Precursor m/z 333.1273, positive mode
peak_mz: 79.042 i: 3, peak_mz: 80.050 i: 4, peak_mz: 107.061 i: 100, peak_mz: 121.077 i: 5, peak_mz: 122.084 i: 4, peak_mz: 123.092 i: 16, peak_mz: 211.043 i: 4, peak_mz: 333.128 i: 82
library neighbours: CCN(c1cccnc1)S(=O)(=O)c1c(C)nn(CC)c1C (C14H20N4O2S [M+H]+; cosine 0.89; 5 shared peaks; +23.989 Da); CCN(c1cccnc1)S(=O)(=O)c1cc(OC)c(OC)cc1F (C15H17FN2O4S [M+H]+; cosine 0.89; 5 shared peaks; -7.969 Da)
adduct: [M+H]+
formula: C17H20N2O3S
rdbe: 9
name: N-ethyl-2,2-dimethyl-N-(pyridin-3-yl)-2,3-dihydro-1-benzofuran-7-sulfonamide
smiles: CCN(c1cccnc1)S(=O)(=O)c1cccc2c1OC(C)(C)C2
instrument: Bruker timsTOF Pro 2
collision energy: 20/40/60 eV combined
ccs: 174.1
